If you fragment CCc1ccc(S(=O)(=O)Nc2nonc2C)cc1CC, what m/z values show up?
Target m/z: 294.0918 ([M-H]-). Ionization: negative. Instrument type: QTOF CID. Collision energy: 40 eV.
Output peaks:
197.0644;100, 133.1026;44, 213.0599;17, 63.9631;14, 237.0711;14, 149.0976;11, 198.0347;6, 221.0392;5, 197.0275;4, 222.0469;3
Collision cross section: 170.3
